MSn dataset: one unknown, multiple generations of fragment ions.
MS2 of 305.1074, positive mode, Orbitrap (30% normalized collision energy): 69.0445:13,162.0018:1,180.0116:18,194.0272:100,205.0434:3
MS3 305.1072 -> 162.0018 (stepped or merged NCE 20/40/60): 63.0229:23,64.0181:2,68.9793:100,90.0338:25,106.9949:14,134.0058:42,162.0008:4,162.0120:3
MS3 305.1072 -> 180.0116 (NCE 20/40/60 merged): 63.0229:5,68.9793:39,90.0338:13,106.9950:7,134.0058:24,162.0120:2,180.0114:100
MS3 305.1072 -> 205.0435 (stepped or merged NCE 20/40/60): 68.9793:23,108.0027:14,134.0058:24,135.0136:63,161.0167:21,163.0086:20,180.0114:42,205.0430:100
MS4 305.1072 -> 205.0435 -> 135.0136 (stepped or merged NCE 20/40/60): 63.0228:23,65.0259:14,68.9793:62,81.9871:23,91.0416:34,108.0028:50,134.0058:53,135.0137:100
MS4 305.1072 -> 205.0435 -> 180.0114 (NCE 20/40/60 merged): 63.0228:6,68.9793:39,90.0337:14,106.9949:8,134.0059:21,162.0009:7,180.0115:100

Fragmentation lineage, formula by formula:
C14H17N4O2S+ -(C6H13N3O)-> C8H4NOS+
C14H17N4O2S+ -(C6H11N3)-> C8H6NO2S+
C14H17N4O2S+ -(C4H8N2O)-> C10H9N2OS+ -(C3H4NO)-> C7H5NS+
Question: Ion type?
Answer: [M+H]+
Question: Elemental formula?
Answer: C14H16N4O2S
Question: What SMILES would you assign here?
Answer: N(CCn1ccnc1)Cc1cc2cc(C(=O)OC)[nH]c2s1
